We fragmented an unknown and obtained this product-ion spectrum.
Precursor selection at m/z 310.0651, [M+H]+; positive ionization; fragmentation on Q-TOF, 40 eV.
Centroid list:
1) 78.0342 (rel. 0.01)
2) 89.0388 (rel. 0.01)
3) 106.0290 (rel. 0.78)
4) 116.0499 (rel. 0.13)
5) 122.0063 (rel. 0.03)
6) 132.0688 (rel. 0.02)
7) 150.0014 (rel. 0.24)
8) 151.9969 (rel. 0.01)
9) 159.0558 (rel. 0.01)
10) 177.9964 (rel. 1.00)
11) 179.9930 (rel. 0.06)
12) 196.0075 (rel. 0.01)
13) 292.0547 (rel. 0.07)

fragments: 292.0547 C16H10N3OS+, 177.9964 C8H4NO2S+, 150.0014 C7H4NOS+, 116.0499 C8H6N+
neutral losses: H2O (water) to 292.0547
formula: C16H11N3O2S
groups: amide, benzene ring, indole, furan, thiazole
smiles: O=C(Nc1cccc2[nH]ccc12)c1csc(-c2ccco2)n1
